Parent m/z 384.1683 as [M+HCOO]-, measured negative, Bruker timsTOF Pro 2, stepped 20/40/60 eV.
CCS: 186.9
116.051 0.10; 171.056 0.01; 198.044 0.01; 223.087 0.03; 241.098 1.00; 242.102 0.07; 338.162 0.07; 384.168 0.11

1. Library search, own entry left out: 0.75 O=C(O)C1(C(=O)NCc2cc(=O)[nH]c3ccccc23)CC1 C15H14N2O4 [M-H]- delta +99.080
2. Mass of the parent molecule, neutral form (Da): 339.1695
3. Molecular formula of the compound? C18H21N5O2
4. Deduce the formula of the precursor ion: C19H22N5O4-
5. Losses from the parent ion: CH2O2 (formic acid from the adduct) to 338.162
6. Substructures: amide; alcohol; nitrile; benzene ring; piperidine
7. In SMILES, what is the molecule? Cc1cc(C#N)ccc1C(=O)N1CCCC(O)(Cc2nncn2C)C1
8. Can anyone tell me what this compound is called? 4-{3-hydroxy-3-[(4-methyl-4H-1,2,4-triazol-3-yl)methyl]piperidine-1-carbonyl}-3-methylbenzonitrile
